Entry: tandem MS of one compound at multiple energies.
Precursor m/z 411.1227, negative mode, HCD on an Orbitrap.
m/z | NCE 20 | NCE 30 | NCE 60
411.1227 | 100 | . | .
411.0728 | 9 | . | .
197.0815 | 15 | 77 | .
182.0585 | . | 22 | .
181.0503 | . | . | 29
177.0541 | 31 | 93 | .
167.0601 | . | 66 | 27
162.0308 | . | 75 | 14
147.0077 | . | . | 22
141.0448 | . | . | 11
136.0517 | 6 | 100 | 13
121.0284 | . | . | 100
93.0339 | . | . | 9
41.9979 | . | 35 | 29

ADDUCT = [M-H]-
FORMULA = C21H21ClN4O3
SMILES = COc1ccc(CC(=O)NN=Cc2c(C)nn(-c3ccccc3)c2Cl)cc1OC
